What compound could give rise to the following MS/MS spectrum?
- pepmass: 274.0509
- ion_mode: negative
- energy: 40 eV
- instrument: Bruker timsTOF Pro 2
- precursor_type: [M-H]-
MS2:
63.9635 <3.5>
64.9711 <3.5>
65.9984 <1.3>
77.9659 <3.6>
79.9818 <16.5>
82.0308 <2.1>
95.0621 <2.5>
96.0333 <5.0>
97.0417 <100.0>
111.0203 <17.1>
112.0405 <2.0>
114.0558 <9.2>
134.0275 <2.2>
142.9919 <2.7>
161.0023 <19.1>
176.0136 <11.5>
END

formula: C9H13N3O5S
smiles: Cc1onc(N)c1S(=O)(=O)NC1CC(C(=O)O)C1
name: (1r,3r)-3-(3-amino-5-methyl-1,2-oxazole-4-sulfonamido)cyclobutane-1-carboxylic acid
